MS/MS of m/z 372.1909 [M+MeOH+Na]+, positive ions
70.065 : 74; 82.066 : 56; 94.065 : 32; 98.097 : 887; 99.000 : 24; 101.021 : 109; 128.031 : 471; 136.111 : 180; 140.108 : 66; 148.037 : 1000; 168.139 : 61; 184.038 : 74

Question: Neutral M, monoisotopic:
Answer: 317.1739
Question: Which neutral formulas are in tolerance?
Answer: C14H24FN3O4 (+1.2 ppm), C17H23N3O3 (+4.8 ppm), C14H27ClF3NO (+6.7 ppm), C13H27F3NO2P (+7.3 ppm); 23 CHNOPSFCl formulas within 10 ppm
Question: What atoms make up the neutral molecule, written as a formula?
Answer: C17H23N3O3
Question: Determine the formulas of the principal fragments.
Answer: 184.038 C9H7NNaO2+; 148.037 C6H7NNaO2+; 98.097 C6H12N+; 94.065 C6H8N+; 82.066 C5H8N+; 70.065 C4H8N+
Question: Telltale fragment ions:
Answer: 70.065 = pyrrolinium (proline/pyrrolidine immonium)
Question: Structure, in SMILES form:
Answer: COc1cc(C)cc(CNC(=O)NC2CC(=O)N(C3CC3)C2)c1
Question: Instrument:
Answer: Bruker timsTOF Pro 2
Question: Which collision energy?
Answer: 60 eV
Question: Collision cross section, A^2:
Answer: 184.4
